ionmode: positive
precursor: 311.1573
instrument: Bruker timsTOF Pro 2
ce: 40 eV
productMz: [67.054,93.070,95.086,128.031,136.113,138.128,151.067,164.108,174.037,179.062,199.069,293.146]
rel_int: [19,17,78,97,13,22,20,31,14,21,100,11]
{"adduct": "[M+H]+", "fragments": "199.069 C9H9F2N2O+; 128.031 C6H4F2N+; 95.086 C7H11+", "formula": "C16H20F2N2O2", "groups": "amide; pyridine; morpholine", "smiles": "O=C(N1CCOC2(CCCCC2)C1)C(F)(F)c1ccccn1", "name": "2,2-difluoro-1-{1-oxa-4-azaspiro[5.5]undecan-4-yl}-2-(pyridin-2-yl)ethan-1-one"}
